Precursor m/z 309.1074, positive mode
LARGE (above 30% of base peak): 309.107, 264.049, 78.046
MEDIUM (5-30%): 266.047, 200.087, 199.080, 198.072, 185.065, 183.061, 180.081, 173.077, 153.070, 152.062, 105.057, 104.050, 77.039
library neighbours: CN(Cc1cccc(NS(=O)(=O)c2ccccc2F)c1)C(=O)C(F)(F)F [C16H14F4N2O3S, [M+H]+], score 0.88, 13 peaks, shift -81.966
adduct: [M+H]+
candidate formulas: C11H20ClF3O4 (-0.3 ppm), C15H17FN2O2S (+2.1 ppm), C10H12N8O4 (+6.4 ppm), C8H20ClF2N4O2P (+6.7 ppm), C9H18Cl2N8 (-9.8 ppm); 52 CHNOPSFCl formulas within 10 ppm
formula: C15H17FN2O2S
neutral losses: C2H7N (dimethylamine or ethylamine) to 264.049
diagnostic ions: 77.039 = phenyl
smiles: CN(C)Cc1cccc(NS(=O)(=O)c2cccc(F)c2)c1
name: N-{3-[(dimethylamino)methyl]phenyl}-3-fluorobenzene-1-sulfonamide
instrument: Bruker timsTOF Pro 2
collision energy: stepped 20/40/60 eV
ccs: 171.0
